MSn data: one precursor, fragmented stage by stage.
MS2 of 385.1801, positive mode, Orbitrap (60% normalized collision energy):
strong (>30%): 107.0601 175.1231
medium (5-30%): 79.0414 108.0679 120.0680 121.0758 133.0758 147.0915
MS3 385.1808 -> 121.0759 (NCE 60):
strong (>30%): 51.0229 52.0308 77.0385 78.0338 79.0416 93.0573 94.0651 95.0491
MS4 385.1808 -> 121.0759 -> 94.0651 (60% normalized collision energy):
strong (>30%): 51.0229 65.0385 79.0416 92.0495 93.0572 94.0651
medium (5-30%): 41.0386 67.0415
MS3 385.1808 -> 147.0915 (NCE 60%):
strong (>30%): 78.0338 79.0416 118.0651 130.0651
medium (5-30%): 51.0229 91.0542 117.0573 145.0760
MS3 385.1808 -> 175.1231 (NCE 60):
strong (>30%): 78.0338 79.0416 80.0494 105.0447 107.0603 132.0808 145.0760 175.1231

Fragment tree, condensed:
C19H25N6OS+ -(C12H16N4OS)-> C7H9N2+ -(CHN)-> C6H8N+
C19H25N6OS+ -(C10H14N4OS)-> C9H11N2+
C19H25N6OS+ -(C8H10N4OS)-> C11H15N2+
Which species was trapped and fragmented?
[M+H]+
Predicted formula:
C19H24N6OS
Output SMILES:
CCc1cc(=O)n2nc(N(C)CC3CCN(c4ccncc4)CC3)sc2n1
